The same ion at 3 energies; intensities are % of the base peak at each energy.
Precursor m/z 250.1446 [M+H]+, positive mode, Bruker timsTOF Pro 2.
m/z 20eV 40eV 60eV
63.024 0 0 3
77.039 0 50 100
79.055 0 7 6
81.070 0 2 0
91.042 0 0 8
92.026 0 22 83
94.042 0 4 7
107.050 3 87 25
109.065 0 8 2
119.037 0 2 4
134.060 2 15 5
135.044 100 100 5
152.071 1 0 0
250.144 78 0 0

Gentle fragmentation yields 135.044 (C8H7O2+) as the main ion, while stronger fragmentation makes 77.039 (C6H5+) the main ion.
- Formula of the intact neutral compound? C14H19NO3
- Identify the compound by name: N-(4,4-dimethyloxolan-3-yl)-3-methoxybenzamide
- Report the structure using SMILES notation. c1ccc(C(=O)NC2COCC2(C)C)cc1OC
